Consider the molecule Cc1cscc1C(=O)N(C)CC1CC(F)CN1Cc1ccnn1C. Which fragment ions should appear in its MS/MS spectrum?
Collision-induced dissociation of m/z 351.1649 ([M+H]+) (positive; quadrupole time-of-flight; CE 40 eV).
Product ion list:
125.006 = 11%
95.061 = 100%
Collision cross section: 178.2
